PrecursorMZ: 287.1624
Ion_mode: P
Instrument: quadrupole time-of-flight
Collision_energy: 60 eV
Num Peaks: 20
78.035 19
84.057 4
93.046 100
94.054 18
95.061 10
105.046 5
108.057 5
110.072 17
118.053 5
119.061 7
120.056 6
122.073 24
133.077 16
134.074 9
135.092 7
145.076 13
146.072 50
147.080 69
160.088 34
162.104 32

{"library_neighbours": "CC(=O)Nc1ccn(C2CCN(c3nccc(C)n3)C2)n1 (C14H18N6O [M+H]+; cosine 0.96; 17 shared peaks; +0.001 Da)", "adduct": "[M+H]+", "formula": "C14H18N6O", "smiles": "n1c(NC(C)=O)ccn1C1CCN(c2ncc(C)cn2)C1"}
